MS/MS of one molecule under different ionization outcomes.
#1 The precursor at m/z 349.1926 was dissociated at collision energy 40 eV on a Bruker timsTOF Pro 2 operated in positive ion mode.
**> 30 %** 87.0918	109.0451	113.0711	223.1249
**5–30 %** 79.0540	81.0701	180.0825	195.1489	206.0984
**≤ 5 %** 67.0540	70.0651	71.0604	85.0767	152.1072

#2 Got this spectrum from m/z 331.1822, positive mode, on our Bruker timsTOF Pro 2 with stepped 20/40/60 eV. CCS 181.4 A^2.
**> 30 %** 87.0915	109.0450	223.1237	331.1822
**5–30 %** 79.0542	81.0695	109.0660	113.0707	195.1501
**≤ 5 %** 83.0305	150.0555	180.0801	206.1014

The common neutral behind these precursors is 348.1853 from 349.1926 as [M+H]+, 348.1855 from 331.1822 as [M+H-H2O]+.
{"formula": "C19H25FN2O3", "fragments": "from the [M+H-H2O]+ precursor, 223.1237 C12H16FN2O+, 113.0707 C5H9N2O+, 109.0450 C7H6F+, 87.0915 C4H11N2+, 81.0695 C6H9+", "smiles": "c1c(F)cccc1CC(=O)N1CCN(C(=O)CC2(O)CCCC2)CC1"}
